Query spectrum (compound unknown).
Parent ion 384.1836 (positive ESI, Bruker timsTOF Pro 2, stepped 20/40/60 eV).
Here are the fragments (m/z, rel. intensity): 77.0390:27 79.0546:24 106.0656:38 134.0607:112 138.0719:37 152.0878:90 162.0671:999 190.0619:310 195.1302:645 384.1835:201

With [M+H]+ as the ion type, we get M = 384.1836 - 1.0073 = 383.1763.
Formula: C20H22FN5O2, +1.5 ppm, RDBE 12 (one of 64 candidates at 10 ppm).
Can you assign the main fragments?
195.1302 C11H16FN2+, loss of C9H7N3O2
190.0619 C9H8N3O2+, loss of C11H15FN2
152.0878 C9H11FN+, loss of C11H12N4O2
138.0719 C8H9FN+, loss of C12H14N4O2
106.0656 C7H8N+, loss of C13H15FN4O2
Explained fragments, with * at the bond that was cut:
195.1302 *N1CCN(c2ccccc2F)CC1C
190.0619 *C(=O)Cc1c(C)[nH]c2ccnn2c1=O
Result: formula C20H22FN5O2, SMILES Cc1[nH]c2ccnn2c(=O)c1CC(=O)N1CCN(c2ccccc2F)CC1C
